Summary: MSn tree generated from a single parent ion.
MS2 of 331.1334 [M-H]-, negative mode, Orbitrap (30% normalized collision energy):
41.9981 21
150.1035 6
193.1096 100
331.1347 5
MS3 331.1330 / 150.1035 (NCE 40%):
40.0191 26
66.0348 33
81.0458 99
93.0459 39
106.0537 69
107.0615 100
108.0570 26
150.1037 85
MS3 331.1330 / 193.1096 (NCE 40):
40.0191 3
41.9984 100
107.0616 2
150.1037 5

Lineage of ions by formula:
C17H20ClN4O-, minus C9H8ClNO gives C8H12N3-
C17H20ClN4O-, minus C8H7Cl gives C9H13N4O-
Q: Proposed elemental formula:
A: C17H21ClN4O
Q: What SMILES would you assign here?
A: c1c(C(=O)NCCc2ccc(Cl)cc2)n[nH]c1C1CCCN1C
